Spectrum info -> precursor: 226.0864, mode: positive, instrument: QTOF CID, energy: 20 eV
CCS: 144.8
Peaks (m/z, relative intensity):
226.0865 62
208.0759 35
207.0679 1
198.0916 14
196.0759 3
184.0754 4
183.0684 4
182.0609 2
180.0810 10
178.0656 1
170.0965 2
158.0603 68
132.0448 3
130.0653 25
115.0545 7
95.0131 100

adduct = [M+H-NH3]+
neutral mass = 242.1055
precursor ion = C14H12NO2+
fragments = 208.0759 C14H10NO+, 158.0603 C10H8NO+, 95.0131 C5H3O2+
neutral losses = H2O (water) to 208.0759
formula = C14H14N2O2
rdbe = 9
groups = amide, primary amine, benzene ring, furan
smiles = NC1CCN(C(=O)c2ccco2)c2ccccc21
